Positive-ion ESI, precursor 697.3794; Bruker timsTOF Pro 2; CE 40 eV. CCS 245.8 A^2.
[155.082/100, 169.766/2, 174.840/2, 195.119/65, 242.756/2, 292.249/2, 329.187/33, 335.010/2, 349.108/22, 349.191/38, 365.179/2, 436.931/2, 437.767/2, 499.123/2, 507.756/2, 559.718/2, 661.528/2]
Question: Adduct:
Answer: [2M+H]+
Question: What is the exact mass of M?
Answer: 348.1849
Question: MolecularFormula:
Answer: C19H25FN2O3
Question: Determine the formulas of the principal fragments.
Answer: 155.082 C7H11N2O2+
Question: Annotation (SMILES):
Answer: O=C1CC(N(C(=O)CC23CC4CC(CC(F)(C4)C2)C3)C2CC2)C(=O)N1
